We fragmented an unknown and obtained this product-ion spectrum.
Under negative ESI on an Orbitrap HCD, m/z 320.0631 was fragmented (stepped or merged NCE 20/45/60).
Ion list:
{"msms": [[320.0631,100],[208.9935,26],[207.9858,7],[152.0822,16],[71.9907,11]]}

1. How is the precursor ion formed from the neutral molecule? [M-H]-
2. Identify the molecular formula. C15H16ClN3OS
3. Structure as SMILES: O=C(CN1CCCC1)Nc1nc(-c2ccc(Cl)cc2)cs1
